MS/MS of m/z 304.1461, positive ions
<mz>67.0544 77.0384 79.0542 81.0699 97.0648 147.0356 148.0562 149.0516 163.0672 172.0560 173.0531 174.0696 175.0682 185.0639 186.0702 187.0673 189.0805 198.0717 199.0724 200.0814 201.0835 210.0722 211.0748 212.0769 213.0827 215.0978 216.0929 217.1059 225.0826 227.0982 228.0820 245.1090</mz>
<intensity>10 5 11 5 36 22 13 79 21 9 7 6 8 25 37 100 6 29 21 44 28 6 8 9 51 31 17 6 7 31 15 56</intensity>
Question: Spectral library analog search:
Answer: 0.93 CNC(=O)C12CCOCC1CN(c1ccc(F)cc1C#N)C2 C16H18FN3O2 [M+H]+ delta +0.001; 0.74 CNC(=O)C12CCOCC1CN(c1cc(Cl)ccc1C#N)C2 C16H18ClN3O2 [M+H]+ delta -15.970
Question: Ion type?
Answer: [M+H]+
Question: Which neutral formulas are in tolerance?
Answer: C16H18FN3O2 (+1.7 ppm), C13H19F2N3O3 (-2.1 ppm), C11H19ClFN7 (+4.5 ppm), C14H17F4N3 (+9.8 ppm); 28 CHNOPSFCl formulas within 10 ppm
Question: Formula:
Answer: C16H18FN3O2
Question: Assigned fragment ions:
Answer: 245.1090 C14H14FN2O+, 213.0827 C13H10FN2+, 200.0814 C11H10N3O+, 187.0673 C11H8FN2+, 149.0516 C8H6FN2+
Question: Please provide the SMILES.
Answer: CNC(=O)C12CCOCC1CN(c1cccc(F)c1C#N)C2
Question: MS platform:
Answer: Bruker timsTOF Pro 2
Question: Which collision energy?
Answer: 40 eV
Question: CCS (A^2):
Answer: 164.9
